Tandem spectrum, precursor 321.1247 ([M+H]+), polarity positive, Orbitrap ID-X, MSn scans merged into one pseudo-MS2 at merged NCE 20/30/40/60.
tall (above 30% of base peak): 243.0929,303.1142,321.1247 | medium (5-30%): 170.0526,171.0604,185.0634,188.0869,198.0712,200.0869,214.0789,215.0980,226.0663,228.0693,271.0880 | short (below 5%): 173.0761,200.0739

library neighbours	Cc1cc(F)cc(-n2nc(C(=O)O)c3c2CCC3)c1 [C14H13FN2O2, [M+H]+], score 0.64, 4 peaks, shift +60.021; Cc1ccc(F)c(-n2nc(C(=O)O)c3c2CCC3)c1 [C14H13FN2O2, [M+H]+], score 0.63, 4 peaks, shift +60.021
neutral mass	320.1172
formula	C16H17FN2O4
fragments	303.1142 C16H16FN2O3+, 243.0929 C14H12FN2O+, 215.0980 C13H12FN2+
neutral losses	H2O (water) to 303.1142
smiles	COC(=O)C1C(c2cccc(F)c2)c2c([nH][nH]c2=O)CC1(C)O
